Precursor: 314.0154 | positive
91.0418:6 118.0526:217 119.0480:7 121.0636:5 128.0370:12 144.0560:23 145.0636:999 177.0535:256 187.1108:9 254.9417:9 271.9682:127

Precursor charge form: [M+H]+
What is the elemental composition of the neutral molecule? C11H12IN3
Top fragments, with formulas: 271.9682 C8H7IN3+; 145.0636 C8H7N3+
Any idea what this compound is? 6-iodo-N-(propan-2-yl)quinazolin-4-amine
What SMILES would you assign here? CC(C)Nc1ncnc2ccc(I)cc12
Instrument: Orbitrap ID-X
Which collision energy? NCE 60%
